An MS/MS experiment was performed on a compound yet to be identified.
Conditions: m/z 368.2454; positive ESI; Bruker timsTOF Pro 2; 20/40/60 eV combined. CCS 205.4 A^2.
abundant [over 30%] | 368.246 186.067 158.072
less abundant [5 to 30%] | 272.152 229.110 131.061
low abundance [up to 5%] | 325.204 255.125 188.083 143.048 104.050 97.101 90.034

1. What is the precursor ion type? [M+H]+
2. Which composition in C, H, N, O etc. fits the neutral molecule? C21H29N5O
3. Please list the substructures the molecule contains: amide, tertiary amine, pyridine, piperazine, pyrazole
4. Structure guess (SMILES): CC1CCC(N2CCN(C(=O)c3cncc(-c4cnn(C)c4)c3)CC2)CC1
5. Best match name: 1-[5-(1-methyl-1H-pyrazol-4-yl)pyridine-3-carbonyl]-4-(4-methylcyclohexyl)piperazine
